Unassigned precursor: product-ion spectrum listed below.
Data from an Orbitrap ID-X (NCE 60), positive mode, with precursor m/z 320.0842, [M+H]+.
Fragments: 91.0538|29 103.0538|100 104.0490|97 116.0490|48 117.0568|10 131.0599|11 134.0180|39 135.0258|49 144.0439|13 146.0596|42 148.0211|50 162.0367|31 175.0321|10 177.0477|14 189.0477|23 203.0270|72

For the [M+H]+ case the neutral comes to 320.0842 - 1.0073 = 319.0769 Da.
Elemental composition C18H13N3OS (-3.2 ppm, RDBE 14), picked from 36 formulas within 5 ppm.
What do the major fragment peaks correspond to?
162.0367 C9H8NS+, loss of C9H6N2O
144.0439 C9H6NO+, loss of C9H8N2S
131.0599 C8H7N2+, loss of C10H7NOS
Fragment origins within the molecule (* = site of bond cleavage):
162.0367 *c1nc(-c2ccccc2)cs1
Everything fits O=c1cc(-c2ccccc2)[nH]n1-c1nc(-c2ccccc2)cs1, a C18H13N3OS molecule.
